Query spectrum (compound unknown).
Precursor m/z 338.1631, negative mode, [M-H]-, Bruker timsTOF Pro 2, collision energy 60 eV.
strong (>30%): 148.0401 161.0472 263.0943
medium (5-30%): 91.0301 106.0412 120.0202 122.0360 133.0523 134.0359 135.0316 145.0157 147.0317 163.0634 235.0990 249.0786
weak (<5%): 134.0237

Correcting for [M-H]-, the parent compound comes out at 338.1631 + 1.0073 = 339.1704 Da.
Taking C18H21N5O2 from the 33 candidates at 10 ppm (+2.5 ppm error, RDBE 11).
So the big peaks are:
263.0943 C15H11N4O-, loss of C3H9NO
161.0472 C7H5N4O-, loss of C11H15NO
147.0317 C6H3N4O-, loss of C12H17NO
120.0202 C5H2N3O-, loss of C13H18N2O
106.0412 C5H4N3-, loss of C13H16N2O2
Putative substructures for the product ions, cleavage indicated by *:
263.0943 *C(CNc1ncnc2onc(C)c12)C(*)c1ccccc1
161.0472 *CNc1ncnc2onc(C)c12
147.0317 *Nc1ncnc2onc(C)c12
120.0202 *c1ncnc2onc(*)c12
The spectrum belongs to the C18H21N5O2 compound Cc1noc2ncnc(NCC3OCCN(C)C3c3ccccc3)c12.
